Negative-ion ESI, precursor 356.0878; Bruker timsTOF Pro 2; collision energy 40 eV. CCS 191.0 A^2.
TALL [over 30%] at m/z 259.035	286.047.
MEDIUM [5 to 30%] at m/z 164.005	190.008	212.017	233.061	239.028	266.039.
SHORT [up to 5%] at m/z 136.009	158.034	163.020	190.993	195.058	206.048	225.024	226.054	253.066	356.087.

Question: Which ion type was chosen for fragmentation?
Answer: [M-H]-
Question: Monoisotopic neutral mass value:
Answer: 357.0947
Question: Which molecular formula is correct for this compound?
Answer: C18H16FN3O2S
Question: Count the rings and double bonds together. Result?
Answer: 12
Question: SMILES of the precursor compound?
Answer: CCCC(=O)Nc1nc2ccc(NC(=O)c3ccccc3F)cc2s1
